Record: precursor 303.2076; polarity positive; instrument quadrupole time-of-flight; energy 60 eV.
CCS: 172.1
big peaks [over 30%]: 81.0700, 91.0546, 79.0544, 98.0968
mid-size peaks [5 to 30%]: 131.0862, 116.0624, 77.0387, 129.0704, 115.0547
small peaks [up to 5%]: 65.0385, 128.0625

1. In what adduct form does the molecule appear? [M+H]+
2. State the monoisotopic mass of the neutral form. 302.1994
3. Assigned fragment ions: 131.0862 C10H11+; 98.0968 C6H12N+; 91.0546 C7H7+; 81.0700 C6H9+; 79.0544 C6H7+
4. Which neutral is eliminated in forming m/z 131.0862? C8H16N2O2
5. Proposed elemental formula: C18H26N2O2
6. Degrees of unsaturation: 7
7. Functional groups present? methoxy, urea, benzene ring
8. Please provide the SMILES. COC1CCCCC1NC(=O)NC1Cc2ccccc2C1C
